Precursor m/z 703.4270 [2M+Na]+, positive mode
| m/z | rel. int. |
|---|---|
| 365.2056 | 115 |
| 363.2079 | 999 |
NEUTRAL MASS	340.2184
FORMULA	C18H32N2O2S
INSTRUMENT	Bruker timsTOF Pro 2
COLLISION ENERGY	40 eV
CCS	263.2
